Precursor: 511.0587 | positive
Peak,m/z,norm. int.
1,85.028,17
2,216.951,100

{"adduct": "[M+H]+", "neutral_mass": "510.0513", "formula": "C18H19IN6O4", "smiles": "CNC(=O)C1OC(n2cnc3c(NCc4cccc(I)c4)ncnc32)C(O)C1O", "name": "Ib-meca", "instrument": "Orbitrap ID-X", "collision_energy": "NCE 60%"}
